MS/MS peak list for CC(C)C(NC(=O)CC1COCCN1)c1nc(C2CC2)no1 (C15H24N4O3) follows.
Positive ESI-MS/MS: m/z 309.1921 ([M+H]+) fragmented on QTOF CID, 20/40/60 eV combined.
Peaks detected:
(309.1923 52) "C15H25N4O3+"
(224.1399 48) "C11H18N3O2+"
(182.1297 16) "C9H16N3O+"
(165.1034 6) "C9H13N2O+"
(114.0921 6) "C6H12NO+"
(86.0607 100) "C4H8NO+"
(72.0814 8) "C4H10N+"
Ion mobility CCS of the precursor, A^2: 180.8
